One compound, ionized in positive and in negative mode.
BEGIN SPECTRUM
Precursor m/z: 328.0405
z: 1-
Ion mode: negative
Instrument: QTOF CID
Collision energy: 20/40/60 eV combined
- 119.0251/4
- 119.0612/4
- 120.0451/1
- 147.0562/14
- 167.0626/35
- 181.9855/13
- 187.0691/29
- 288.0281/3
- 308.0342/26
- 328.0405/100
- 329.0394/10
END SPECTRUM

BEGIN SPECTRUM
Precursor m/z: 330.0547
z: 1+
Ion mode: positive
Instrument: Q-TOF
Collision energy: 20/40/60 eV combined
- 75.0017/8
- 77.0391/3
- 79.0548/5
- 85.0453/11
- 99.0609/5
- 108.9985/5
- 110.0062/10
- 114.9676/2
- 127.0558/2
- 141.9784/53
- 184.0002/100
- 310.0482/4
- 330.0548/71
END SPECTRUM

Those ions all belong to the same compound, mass 329.0478 from 328.0405 as [M-H]-; 329.0474 from 330.0547 as [M+H]+.
{"formula": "C13H13F2N3OS2", "fragments": "from the [M+H]+ precursor, 310.0482 C13H13FN3OS2+; 184.0002 C6H6N3S2+; 99.0609 C6H8F+; 85.0453 C5H6F+; 79.0548 C6H7+", "smiles": "O=C(CC1CCCC1(F)F)Nc1nc(-c2ccsc2)ns1"}
